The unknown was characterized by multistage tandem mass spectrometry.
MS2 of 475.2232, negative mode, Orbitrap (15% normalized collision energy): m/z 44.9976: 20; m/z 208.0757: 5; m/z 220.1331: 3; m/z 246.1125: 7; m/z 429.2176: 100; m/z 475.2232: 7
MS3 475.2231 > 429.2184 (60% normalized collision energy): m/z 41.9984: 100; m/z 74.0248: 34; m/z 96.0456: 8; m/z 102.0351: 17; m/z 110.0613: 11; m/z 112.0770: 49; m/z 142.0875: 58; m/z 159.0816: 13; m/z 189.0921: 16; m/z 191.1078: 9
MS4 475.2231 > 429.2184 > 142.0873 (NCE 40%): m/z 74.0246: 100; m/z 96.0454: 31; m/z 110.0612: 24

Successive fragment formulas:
C28H31N2O5- -(CH2O2)-> C27H29N2O3- -(C20H17NO)-> C7H12NO2-
ADDUCT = [M+HCOO]-
FORMULA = C27H30N2O3
SMILES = O=C(NCC(O)(c1ccccc1)C1CCOCC1)NC(c1ccccc1)c1ccccc1
